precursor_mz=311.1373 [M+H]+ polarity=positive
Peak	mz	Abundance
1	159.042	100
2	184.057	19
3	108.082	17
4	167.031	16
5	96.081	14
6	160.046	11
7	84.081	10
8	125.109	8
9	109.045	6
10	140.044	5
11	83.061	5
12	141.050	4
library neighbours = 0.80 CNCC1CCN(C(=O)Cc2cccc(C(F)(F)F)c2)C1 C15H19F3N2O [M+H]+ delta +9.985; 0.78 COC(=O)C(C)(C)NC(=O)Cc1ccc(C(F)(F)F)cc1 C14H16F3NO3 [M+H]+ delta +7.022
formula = C16H17F3N2O
fragments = 184.057 C9H8F2NO+; 167.031 C9H5F2O+; 159.042 C8H6F3+; 96.081 C6H10N+; 84.081 C5H10N+
smiles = N#CCCN(CC1CC1)C(=O)Cc1cccc(C(F)(F)F)c1
name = N-(2-cyanoethyl)-N-(cyclopropylmethyl)-2-[3-(trifluoromethyl)phenyl]acetamide
instrument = Bruker timsTOF Pro 2
collision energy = 40 eV
ccs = 171.4
